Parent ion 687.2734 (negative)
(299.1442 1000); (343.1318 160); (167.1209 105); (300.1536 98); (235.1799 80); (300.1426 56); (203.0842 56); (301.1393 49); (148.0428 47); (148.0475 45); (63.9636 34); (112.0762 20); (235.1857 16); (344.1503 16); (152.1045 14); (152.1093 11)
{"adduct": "[2M-H]-", "neutral_mass": "344.1406", "formula": "C15H24N2O5S", "smiles": "CC1CN(S(=O)(=O)C2CN(C(=O)C3CCCC3)C2)CC1C(=O)O", "name": "rac-(3R,4R)-1-[(1-cyclopentanecarbonylazetidin-3-yl)sulfonyl]-4-methylpyrrolidine-3-carboxylic acid", "instrument": "Bruker timsTOF Pro 2", "collision_energy": "60 eV", "ccs": "252.7"}
